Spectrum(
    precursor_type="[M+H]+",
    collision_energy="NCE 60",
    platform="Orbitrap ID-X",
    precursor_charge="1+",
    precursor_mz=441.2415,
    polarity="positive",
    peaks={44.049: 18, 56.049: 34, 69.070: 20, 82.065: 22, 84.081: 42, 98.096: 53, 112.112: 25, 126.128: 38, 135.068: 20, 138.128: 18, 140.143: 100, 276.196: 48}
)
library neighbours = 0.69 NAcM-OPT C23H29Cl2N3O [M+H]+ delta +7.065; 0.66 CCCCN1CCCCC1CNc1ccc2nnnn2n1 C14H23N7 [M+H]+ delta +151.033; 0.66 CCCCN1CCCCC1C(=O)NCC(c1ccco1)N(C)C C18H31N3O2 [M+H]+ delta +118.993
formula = C22H36N2O5S
precursor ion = C22H37N2O5S+
class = Carboxylic acids and derivatives / Amino acids, peptides, and analogues
smiles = CCCCS(=O)(=O)NC(Cc1ccc(OCCCCC2CCNCC2)cc1)C(=O)O
name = tirofiban
